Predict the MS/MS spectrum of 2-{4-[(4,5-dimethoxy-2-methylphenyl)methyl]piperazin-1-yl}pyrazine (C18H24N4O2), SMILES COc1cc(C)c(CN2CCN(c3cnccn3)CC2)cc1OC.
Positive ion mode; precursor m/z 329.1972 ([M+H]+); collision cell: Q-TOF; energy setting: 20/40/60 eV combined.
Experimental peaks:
m/z 79.0541 [2], 91.0540 [5], 104.0587 [3], 105.0692 [3], 107.0500 [6], 120.0552 [5], 121.0668 [8], 149.0593 [4], 150.0685 [3], 165.0916 [100].
Ion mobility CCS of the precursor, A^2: 265.0
